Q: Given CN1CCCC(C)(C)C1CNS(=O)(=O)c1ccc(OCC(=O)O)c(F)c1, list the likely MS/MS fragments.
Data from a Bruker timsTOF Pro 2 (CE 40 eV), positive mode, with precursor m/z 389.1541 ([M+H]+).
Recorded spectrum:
• 126.1283;37
• 128.1442;7
• 140.1438;52
• 169.0301;7
• 185.0250;9
• 197.0363;10
• 232.9920;100
• 389.1555;61
